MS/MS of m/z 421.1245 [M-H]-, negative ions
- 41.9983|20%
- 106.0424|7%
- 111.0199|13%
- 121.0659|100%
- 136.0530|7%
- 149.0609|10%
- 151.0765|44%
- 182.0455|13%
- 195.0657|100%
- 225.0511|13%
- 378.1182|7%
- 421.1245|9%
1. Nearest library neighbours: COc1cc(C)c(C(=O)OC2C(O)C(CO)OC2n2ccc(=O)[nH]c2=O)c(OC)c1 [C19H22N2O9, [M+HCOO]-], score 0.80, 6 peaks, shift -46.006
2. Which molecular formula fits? C19H22N2O9
3. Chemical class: Nucleosides, nucleotides, and analogues / Pyrimidine nucleosides
4. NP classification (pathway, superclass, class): Carbohydrates > Nucleosides > Pyrimidine nucleos(t)ides
5. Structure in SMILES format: COc1cc(C)c(C(=O)OC2C(CO)OC(n3ccc(=O)[nH]c3=O)C2O)c(OC)c1
6. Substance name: kipukasin D
7. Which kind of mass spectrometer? Orbitrap ID-X, MSn scans merged into one pseudo-MS2
8. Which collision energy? merged NCE 15/20/40/60
